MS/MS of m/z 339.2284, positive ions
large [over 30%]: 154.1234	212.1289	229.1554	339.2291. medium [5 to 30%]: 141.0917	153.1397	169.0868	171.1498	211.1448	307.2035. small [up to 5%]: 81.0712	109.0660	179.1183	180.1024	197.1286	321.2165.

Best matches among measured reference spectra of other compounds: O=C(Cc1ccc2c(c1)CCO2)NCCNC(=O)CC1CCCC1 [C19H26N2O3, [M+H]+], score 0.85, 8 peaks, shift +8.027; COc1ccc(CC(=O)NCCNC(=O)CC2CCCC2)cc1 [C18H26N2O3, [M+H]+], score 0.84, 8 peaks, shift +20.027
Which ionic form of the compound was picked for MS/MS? [M+H]+
Formula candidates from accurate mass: C18H30N2O4 (+1.7 ppm), C19H26N6 (-2.3 ppm), C11H27FN8O3 (+6.2 ppm), C18H31ClN4 (-7.7 ppm), C15H34N2O4S (-8.3 ppm); 23 CHNOPSFCl formulas within 10 ppm
What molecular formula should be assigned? C18H30N2O4
Fragment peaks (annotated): 229.1554 C11H21N2O3+, 212.1289 C11H18NO3+, 211.1448 C11H19N2O2+, 171.1498 C9H19N2O+, 154.1234 C9H16NO+
Structural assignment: O=C(CC1CCCC1)NCCNC(=O)C1CCC(C(=O)OC)CC1
Instrument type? Bruker timsTOF Pro 2
CE: 20 eV
CCS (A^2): 187.4
